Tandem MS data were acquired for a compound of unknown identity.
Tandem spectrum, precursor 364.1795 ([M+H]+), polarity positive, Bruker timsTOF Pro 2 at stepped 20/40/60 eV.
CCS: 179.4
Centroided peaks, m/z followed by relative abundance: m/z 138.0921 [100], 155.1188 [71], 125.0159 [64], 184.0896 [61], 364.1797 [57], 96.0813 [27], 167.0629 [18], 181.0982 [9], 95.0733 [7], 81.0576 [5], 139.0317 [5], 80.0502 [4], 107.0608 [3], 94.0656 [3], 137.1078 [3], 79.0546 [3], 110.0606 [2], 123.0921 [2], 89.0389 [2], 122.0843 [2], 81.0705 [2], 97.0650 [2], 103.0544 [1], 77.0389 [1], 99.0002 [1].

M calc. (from [M+H]+): 364.1795 - 1.0073 = 363.1722 Da
Exam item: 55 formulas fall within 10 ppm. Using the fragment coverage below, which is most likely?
C14H23F2N5O4 +1.1 ppm, 99%
C19H26ClN3O2 +2.4 ppm, 99%
C18H26N3O3P +2.9 ppm, 99%
Coverage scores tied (C19H26ClN3O2, C14H23F2N5O4); formula set to C19H26ClN3O2 (+2.4 ppm, RDBE 8).
Annotated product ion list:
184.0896 C10H15ClN+, loss of C9H12N2O2
167.0629 C10H12Cl+, loss of C9H15N3O2
155.1188 C8H15N2O+, loss of C11H12ClNO
138.0921 C8H12NO+, loss of C11H15ClN2O
125.0159 C7H6Cl+, loss of C12H21N3O2; chlorobenzyl
96.0813 C6H10N+, loss of C13H17ClN2O2
95.0733 C6H9N+, loss of C13H18ClN2O2
Fragments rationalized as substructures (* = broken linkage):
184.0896 *NCC(C)(C)c1cccc(Cl)c1
167.0629 *CC(C)(C)c1cccc(Cl)c1
155.1188 *NC(C)Cc1c(C)noc1C
138.0921 *C(C)Cc1c(C)noc1C
Result: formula C19H26ClN3O2, SMILES Cc1noc(C)c1CC(C)NC(=O)NCC(C)(C)c1cccc(Cl)c1
